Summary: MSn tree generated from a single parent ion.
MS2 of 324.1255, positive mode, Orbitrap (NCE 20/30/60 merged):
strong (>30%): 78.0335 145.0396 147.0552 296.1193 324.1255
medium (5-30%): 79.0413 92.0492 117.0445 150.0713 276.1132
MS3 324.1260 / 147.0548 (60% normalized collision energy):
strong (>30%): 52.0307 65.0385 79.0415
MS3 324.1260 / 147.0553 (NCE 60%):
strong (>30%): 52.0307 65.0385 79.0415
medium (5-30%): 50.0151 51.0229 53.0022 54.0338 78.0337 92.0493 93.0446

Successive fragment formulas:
C17H15FN5O+, minus C9H8FN3 gives C8H7N2O+
C17H15FN5O+, minus C9H8FN3 gives C8H7N2O+
- Which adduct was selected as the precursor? [M+H]+
- Determine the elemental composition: C17H14FN5O
- Assigned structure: O=C(c1cncc(-n2ccnn2)c1)N1CCCc2ccc(F)cc21
